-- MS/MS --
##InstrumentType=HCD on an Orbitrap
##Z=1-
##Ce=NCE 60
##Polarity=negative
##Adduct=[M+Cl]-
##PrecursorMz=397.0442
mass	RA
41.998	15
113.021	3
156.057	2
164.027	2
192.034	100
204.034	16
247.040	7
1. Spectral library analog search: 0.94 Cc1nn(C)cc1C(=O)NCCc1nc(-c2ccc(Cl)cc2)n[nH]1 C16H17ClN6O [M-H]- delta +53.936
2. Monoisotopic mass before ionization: 362.0746
3. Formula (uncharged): C17H13ClF2N4O
4. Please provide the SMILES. C(=O)(NCCc1nc(-c2ccc(Cl)cc2)n[nH]1)c1cc(F)cc(F)c1
